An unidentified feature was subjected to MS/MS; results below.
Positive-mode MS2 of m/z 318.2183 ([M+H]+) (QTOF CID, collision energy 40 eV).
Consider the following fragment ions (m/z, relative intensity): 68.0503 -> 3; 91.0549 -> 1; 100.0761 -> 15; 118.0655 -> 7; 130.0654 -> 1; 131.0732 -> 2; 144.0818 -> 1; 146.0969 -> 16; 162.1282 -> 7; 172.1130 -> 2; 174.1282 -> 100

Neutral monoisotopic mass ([M+H]+): 318.2183 - 1.0073 = 317.2110 Da
10 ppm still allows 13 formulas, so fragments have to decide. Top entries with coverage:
C18H27N3O2 +2.2 ppm, 97%
C16H32NO3P -3.0 ppm, 10%
C11H24FN9O +7.1 ppm, 81%
Fragments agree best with C18H27N3O2, which has 7 rings plus double bonds and a +2.2 ppm error.
Consistent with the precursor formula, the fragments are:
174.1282 C12H16N+, loss of C6H12N2O2
162.1282 C11H16N+, loss of C7H12N2O2
146.0969 C10H12N+, loss of C8H16N2O2
118.0655 C8H8N+, loss of C10H20N2O2
100.0761 C5H10NO+, loss of C13H18N2O
68.0503 C4H6N+, loss of C14H22N2O2
Annotation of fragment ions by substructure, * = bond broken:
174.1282 *Cc1ccccc1N1CCCCC1
162.1282 *c1ccccc1N1CCCCC1
100.0761 *C1CC(OC)CN1
68.0503 *C1CNC(*)C1
It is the C18H27N3O2 compound drawn as COC1CNC(C(=O)NCc2ccccc2N2CCCCC2)C1.
